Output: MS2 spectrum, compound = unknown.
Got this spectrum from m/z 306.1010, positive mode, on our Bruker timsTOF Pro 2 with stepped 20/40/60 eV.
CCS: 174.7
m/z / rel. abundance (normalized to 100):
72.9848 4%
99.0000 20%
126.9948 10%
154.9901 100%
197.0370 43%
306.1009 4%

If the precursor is [M+H]+, then M = 306.1010 - 1.0073 = 305.0937 Da.
50 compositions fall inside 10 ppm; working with C15H16ClN3O2 (+2.0 ppm; RDBE 9).
Top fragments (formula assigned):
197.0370 C10H10ClO2+, loss of C5H7N3
154.9901 C7H4ClO2+, loss of C8H13N3
126.9948 C6H4ClO+, loss of C9H13N3O
99.0000 C5H4Cl+, loss of C10H13N3O2
Fragment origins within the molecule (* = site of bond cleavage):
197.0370 *C(=O)c1ccc(OC(C)C)cc1Cl
154.9901 *Oc1ccc(C(*)=O)c(Cl)c1
126.9948 *Oc1ccc(*)c(Cl)c1
Spectrum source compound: CC(C)Oc1ccc(C(=O)NCc2cccnn2)c(Cl)c1, C15H16ClN3O2.
